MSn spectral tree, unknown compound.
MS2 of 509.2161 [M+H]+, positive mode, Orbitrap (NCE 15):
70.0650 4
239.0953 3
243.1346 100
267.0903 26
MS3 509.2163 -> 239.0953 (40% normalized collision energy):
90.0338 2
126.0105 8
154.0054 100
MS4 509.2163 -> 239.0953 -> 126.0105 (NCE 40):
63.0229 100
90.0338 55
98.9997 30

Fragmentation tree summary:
C24H34ClN4O6+ -(C12H18N2O5)-> C12H16ClN2O+ -(C6H11NO)-> C6H5ClN+
Q: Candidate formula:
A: C24H33ClN4O6
Q: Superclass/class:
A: Organic acids and derivatives > Carboxylic acids and derivatives > Amino acids, peptides, and analogues
Q: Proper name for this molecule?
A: Belnacasan
Q: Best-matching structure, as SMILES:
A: CCOC1OC(=O)CC1NC(=O)C1CCCN1C(=O)C(NC(=O)c1ccc(N)c(Cl)c1)C(C)(C)C
